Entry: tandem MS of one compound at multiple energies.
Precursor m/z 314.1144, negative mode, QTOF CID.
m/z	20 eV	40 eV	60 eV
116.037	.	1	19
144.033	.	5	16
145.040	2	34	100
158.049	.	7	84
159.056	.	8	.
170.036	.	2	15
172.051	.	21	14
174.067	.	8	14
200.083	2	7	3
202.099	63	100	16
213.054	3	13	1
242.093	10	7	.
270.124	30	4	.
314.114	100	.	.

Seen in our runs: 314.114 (C16H16N3O4-) tops the low-energy scan, 145.040 (C8H5N2O-) tops the high-energy scan.
1. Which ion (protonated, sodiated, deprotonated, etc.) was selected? [M-H]-
2. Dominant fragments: 270.124 C15H16N3O2-, 242.093 C13H12N3O2-, 202.099 C11H12N3O-, 174.067 C9H8N3O-, 172.051 C9H6N3O-, 170.036 C9H4N3O-, 158.049 C9H6N2O-, 145.040 C8H5N2O-
3. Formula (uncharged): C16H17N3O4
4. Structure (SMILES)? CCN(Cc1nc2ccccc2c(=O)[nH]1)C(=O)C1CC1C(=O)O
5. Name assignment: 2-{ethyl[(4-oxo-3,4-dihydroquinazolin-2-yl)methyl]carbamoyl}cyclopropane-1-carboxylic acid
